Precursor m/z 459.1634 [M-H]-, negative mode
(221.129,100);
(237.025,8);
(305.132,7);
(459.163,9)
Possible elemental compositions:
C22H27F3O7 (-0.5 ppm), C23H29ClN4O2S (+1.5 ppm), C21H25F5N4S (-2.9 ppm), C17H30F2N2O8S (+3.4 ppm), C20H26F6O5 (+4.9 ppm); 133 CHNOPSFCl formulas within 5 ppm
Formula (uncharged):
C23H29ClN4O2S
Top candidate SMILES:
Cc1ncc(Cl)cc1NCc1ccc(C(=O)NC(CC2CCCC2)C(=O)NC2CC2)s1
Instrument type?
Orbitrap ID-X
Which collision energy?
20% (normalized)
